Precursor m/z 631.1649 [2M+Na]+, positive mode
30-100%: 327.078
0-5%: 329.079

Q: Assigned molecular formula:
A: C15H16N2O3S
Q: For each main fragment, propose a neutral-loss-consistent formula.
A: 327.078 C15H16N2NaO3S+
Q: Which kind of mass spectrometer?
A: Bruker timsTOF Pro 2
Q: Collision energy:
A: 20/40/60 eV combined
Q: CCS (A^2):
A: 230.5
